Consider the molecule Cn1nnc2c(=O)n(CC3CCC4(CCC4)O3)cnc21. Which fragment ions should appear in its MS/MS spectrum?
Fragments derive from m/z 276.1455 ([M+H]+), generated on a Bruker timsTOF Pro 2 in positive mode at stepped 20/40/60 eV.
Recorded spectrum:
77.039:138,79.055:366,81.070:50,91.055:100,107.086:124,152.058:288,258.135:48,276.146:1000
